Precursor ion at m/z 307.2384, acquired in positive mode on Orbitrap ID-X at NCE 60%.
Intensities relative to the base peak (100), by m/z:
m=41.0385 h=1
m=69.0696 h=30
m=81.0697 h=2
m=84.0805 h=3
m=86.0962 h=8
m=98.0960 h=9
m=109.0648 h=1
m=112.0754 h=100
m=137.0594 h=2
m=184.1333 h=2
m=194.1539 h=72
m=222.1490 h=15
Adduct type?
[M+H]+
What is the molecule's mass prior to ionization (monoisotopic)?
306.2307
Molecular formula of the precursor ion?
C18H31N2O2+
Annotated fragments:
222.1490 C13H20NO2+, 194.1539 C12H20NO+, 112.0754 C6H10NO+, 98.0960 C6H12N+, 86.0962 C5H12N+, 84.0805 C5H10N+, 69.0696 C5H9+
Ion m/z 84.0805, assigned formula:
C5H10N+
Neutral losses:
C5H11N (piperidine) to 222.1490
Key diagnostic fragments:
84.0805 = tetrahydropyridinium (piperidine type)
Composition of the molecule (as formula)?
C18H30N2O2
What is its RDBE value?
5
Substructure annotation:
amide; piperidine
Can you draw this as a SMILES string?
C1CCN(C(=O)C2CCC(C(=O)N3CCCCC3)CC2)CC1
